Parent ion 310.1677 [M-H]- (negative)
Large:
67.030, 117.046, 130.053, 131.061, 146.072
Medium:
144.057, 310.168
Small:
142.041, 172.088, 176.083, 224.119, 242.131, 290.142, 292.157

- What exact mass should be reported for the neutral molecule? 311.1746
- Candidate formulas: C14H30FNOS2 (-1.0 ppm), C17H21N5O (+1.2 ppm), C15H26N3O2P (-4.1 ppm); 9 CHNOPSFCl formulas within 5 ppm
- Top-ranked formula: C17H21N5O
- What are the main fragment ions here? 146.072 C8H8N3-, 144.057 C8H6N3-, 131.061 C8H7N2-, 130.053 C8H6N2-, 117.046 C7H5N2-, 67.030 C3H3N2-
- Determine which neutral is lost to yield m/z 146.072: C9H12N2O
- Unsaturation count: 10
- Groups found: alcohol, secondary amine, benzene ring, pyrazole
- Predicted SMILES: c12[nH]ncc1cccc2CNC1CC(Cn2cccn2)CC1O
- Instrument: Orbitrap ID-X
- CE: NCE 45%
